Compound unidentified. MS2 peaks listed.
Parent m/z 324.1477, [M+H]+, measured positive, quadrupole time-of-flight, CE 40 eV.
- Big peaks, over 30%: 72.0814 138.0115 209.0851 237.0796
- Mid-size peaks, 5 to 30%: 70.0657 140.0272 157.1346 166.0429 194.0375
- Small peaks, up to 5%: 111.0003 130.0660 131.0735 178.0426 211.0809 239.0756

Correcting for [M+H]+, the parent compound comes out at 324.1477 - 1.0073 = 323.1404 Da.
Accurate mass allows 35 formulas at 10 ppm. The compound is C16H22ClN3O2 (+1.1 ppm, 7 rings plus double bonds).
Key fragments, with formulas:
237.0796 C12H14ClN2O+, loss of C4H9NO
209.0851 C11H14ClN2+, loss of C5H9NO2
194.0375 C10H9ClNO+, loss of C6H14N2O
157.1346 C8H17N2O+, loss of C8H6ClNO
140.0272 C7H7ClN+, loss of C9H16N2O2
138.0115 C7H5ClN+, loss of C9H18N2O2
72.0814 C4H10N+, loss of C12H13ClN2O2
The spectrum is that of 2-{[1-(2-chlorophenyl)-2-oxopyrrolidin-3-yl](methyl)amino}-N-(propan-2-yl)acetamide, C16H22ClN3O2, SMILES CC(C)NC(=O)CN(C)C1CCN(c2ccccc2Cl)C1=O.
